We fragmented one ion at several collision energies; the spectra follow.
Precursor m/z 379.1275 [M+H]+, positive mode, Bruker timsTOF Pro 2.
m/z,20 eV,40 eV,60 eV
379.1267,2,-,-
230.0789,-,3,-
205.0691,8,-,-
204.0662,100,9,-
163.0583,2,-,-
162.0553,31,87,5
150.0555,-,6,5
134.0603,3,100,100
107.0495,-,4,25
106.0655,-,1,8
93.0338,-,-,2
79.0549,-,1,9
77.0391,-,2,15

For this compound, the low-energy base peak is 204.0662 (C11H10NO3+) and the high-energy base peak is 134.0603 (C8H8NO+).
1. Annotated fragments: 204.0662 C11H10NO3+; 162.0553 C9H8NO2+; 134.0603 C8H8NO+; 107.0495 C7H7O+; 77.0391 C6H5+
2. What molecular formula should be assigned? C19H17F3N2O3
3. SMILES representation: O=C(CCN1C(=O)COc2ccccc21)N(CC(F)F)c1ccc(F)cc1
